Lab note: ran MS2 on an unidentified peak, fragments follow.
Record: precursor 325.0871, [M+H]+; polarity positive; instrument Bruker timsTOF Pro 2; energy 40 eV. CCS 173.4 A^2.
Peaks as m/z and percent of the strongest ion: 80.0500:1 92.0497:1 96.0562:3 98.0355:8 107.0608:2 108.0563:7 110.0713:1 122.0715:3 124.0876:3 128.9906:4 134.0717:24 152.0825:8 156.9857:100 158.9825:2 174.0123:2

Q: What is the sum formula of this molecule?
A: C14H14ClFN4O2
Q: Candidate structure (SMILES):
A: O=C(NCC1CCC(c2ncn[nH]2)O1)c1ccc(Cl)cc1F
